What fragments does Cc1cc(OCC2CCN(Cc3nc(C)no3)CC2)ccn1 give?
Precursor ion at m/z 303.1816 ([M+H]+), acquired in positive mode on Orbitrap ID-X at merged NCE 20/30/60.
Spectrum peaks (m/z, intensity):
over 30% | 194.129 [C10H16N3O+]
5 to 30% | 69.044 [C3H5N2+] 110.096 [C7H12N+]
up to 5% | 82.065 [C5H8N+] 138.091 [C8H12NO+]
